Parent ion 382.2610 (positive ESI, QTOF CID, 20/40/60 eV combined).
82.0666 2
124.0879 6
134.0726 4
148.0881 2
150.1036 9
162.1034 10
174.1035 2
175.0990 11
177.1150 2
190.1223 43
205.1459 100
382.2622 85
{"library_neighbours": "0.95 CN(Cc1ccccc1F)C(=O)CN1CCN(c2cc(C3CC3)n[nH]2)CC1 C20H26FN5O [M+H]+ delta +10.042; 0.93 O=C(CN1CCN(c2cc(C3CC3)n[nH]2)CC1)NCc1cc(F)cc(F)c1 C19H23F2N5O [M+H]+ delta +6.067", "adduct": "[M+H]+", "neutral_mass": "381.2529", "formula": "C22H31N5O", "fragments": "205.1459 C11H17N4+; 190.1223 C12H16NO+; 175.0990 C9H11N4+; 162.1034 C9H12N3+; 150.1036 C8H12N3+", "groups": "amide, tertiary amine, benzene ring, piperazine, pyrazole", "smiles": "CC(C)N(Cc1ccccc1)C(=O)CN1CCN(c2cc(C3CC3)n[nH]2)CC1"}
